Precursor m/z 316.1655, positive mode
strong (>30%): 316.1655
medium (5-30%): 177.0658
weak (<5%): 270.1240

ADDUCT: [M+H]+
FORMULA: C17H21N3O3
NEUTRAL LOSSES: C2H6O (ethanol) to 270.1240
SMILES: CCOC(=O)C1CCN(C(=O)c2cn3cc(C)ccc3n2)CC1
INSTRUMENT: Orbitrap ID-X
COLLISION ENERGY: 20% (normalized)
